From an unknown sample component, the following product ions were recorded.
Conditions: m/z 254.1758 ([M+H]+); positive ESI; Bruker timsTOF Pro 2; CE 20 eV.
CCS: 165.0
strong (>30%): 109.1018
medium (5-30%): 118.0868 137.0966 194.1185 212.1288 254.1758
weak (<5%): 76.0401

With [M+H]+ as the ion type, we get M = 254.1758 - 1.0073 = 253.1685.
Considering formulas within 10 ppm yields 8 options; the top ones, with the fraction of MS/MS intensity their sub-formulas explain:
C14H23NO3 +2.9 ppm, 99%
C12H20FN5 -6.9 ppm, 61%
C8H24N5O2P +7.0 ppm, 38%
C7H20FN7O2 +9.0 ppm, 26%
The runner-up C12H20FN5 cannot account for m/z 118.0868, which C14H23NO3 explains as C5H12NO2+.
Going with C14H23NO3 here - most fragments fit it, +2.9 ppm off, RDBE 4.
Explained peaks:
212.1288 C11H18NO3+, loss of propene (C3H6)
194.1185 C11H16NO2+, loss of C3H8O
137.0966 C9H13O+, loss of C5H11NO2
118.0868 C5H12NO2+, loss of C9H12O
109.1018 C8H13+, loss of C6H11NO3
With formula C14H23NO3, the structure that explains the spectrum is CC(C)OC(=O)CNC(=O)C1CC2CCC1CC2.
